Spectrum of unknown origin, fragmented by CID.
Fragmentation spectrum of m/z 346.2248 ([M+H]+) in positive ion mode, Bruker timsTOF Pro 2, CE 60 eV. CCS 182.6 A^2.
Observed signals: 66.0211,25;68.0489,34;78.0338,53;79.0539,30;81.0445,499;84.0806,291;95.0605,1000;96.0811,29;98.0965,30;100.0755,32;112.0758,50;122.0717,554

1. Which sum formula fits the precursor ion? C18H28N5O2+
2. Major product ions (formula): 122.0717 C6H8N3+; 95.0605 C5H7N2+; 84.0806 C5H10N+
3. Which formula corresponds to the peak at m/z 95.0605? C5H7N2+
4. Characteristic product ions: 84.0806 = tetrahydropyridinium (piperidine type)
5. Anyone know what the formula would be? C18H27N5O2
6. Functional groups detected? amide; lactam; aniline nitrogen; piperidine; pyrimidine
7. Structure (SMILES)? CNc1nc(C)cc(C(=O)N2CCC(CN3CCCCC3=O)CC2)n1
